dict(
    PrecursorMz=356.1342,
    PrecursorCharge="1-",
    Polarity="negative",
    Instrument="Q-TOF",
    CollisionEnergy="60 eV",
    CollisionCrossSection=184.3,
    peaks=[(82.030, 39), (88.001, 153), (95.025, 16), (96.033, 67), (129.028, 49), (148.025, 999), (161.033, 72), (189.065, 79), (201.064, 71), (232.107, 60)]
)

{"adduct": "[M-H]-", "candidate_formulas": "C15H18F3N5O2 (+0.6 ppm), C17H22ClF2N3O (-1.3 ppm), C16H23NO8 (-2.5 ppm); 64 CHNOPSFCl formulas within 10 ppm", "formula": "C15H18F3N5O2", "groups": "urea; imidazole; trifluoromethyl", "smiles": "Cc1conc1NC(=O)N(C)CC1CCc2nc(C(F)(F)F)cn2C1"}
